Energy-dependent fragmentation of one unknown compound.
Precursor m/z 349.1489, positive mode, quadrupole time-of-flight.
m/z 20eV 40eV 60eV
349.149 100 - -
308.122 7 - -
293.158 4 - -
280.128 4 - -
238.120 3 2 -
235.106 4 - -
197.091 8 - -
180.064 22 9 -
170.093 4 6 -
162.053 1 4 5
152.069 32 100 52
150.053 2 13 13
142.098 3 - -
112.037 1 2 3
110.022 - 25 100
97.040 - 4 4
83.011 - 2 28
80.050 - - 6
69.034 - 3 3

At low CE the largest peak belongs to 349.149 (C14H20F3N4O3+); by high CE, 110.022 (C3H3F3N+) is largest.
{"adduct": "[M+H]+", "fragments": "180.064 C7H9F3NO+, 152.069 C6H9F3N+, 150.053 C6H7F3N+, 110.022 C3H3F3N+, 83.011 C2H2F3+", "formula": "C14H19F3N4O3", "smiles": "Cc1noc(COC2CN(C(=O)C3CCN(CC(F)(F)F)C3)C2)n1"}
